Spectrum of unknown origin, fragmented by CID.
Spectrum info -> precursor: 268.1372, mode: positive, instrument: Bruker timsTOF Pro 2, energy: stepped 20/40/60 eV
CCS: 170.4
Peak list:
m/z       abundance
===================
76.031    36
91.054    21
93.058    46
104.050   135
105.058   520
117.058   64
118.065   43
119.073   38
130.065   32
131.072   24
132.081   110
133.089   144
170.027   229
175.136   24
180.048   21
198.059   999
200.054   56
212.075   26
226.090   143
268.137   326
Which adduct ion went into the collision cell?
[M+H-H2O]+
Any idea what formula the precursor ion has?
C14H22NO2S+
Composition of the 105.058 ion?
C7H7N+
Which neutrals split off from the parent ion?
C3H6 (propene) to 226.090
Which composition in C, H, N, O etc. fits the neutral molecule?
C14H23NO3S
What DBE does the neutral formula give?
4
Which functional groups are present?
alcohol, aniline nitrogen, benzene ring
Proposed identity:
1-{[4-(ethanesulfonyl)phenyl]amino}-2,3-dimethylbutan-2-ol
Structure, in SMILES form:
CCS(=O)(=O)c1ccc(NCC(C)(O)C(C)C)cc1
